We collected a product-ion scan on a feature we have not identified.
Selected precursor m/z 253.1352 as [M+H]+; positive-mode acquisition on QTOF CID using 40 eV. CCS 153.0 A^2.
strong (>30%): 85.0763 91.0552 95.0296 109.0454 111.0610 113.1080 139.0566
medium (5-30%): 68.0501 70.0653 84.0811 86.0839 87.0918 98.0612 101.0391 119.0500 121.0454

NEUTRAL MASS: 252.1274
PRECURSOR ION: C13H18FN2O2+
FRAGMENTS: 139.0566 C8H8FO+, 111.0610 C7H8F+, 109.0454 C7H6F+, 95.0296 C6H4F+, 85.0763 C4H9N2+
DIAGNOSTIC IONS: 109.0454 = fluorobenzyl
FORMULA: C13H17FN2O2
RDBE: 6
GROUPS: amide; secondary amine; benzene ring; piperazine; aryl fluoride
SMILES: CC(Oc1ccccc1F)C(=O)N1CCNCC1
NAME: 2-(2-fluorophenoxy)-1-(piperazin-1-yl)propan-1-one
